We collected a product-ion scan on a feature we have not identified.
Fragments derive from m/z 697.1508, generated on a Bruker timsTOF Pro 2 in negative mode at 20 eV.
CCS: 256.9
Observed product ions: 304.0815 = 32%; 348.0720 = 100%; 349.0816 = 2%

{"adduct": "[2M-H]-", "formula": "C17H16FNO4S", "smiles": "CC(NC(=O)c1cc2c(s1)CCOC2)(C(=O)O)c1ccc(F)cc1"}
